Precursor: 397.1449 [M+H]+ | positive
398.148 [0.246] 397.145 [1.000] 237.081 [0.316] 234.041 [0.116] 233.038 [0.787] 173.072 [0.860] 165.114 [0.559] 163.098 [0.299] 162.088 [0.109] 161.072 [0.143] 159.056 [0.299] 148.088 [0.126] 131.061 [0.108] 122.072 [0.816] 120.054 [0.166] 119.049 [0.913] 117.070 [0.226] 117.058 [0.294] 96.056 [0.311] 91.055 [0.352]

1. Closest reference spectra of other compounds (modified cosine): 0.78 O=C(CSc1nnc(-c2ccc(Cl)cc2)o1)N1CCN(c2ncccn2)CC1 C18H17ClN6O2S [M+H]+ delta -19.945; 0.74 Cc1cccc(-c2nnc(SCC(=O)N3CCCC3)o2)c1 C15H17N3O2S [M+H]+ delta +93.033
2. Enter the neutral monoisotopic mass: 396.1368
3. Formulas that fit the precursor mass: C19H20N6O2S (+2.0 ppm), C13H20ClF3N8O (-6.2 ppm), C19H25FN2O2S2 (+8.8 ppm); 157 CHNOPSFCl formulas within 10 ppm
4. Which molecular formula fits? C19H20N6O2S
5. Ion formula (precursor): C19H21N6O2S+
6. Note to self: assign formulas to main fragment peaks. 165.114 C8H13N4+, 122.072 C6H8N3+, 91.055 C7H7+
7. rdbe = 13
8. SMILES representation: Cc1ccc(-c2nnc(SCC(=O)N3CCN(c4ncccn4)CC3)o2)cc1
9. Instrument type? Bruker timsTOF Pro 2
10. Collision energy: stepped 20/40/60 eV
11. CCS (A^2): 192.3
